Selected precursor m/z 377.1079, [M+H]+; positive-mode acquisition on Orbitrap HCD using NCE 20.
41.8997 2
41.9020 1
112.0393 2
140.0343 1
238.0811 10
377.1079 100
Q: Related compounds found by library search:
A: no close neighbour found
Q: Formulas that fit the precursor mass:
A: C17H17FN4O3S (+0.2 ppm), C11H17ClN8O5 (-1.1 ppm), C8H17F5N4O7 (-3.0 ppm), C14H15F3N4O5 (+3.1 ppm); 72 CHNOPSFCl formulas within 5 ppm
Q: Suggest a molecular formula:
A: C17H17FN4O3S
Q: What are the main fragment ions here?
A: 238.0811 C11H13FN3S+
Q: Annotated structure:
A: c12cccc(F)c1nc(N1CCN(C(=O)CN3C(=O)CCC3=O)CC1)s2
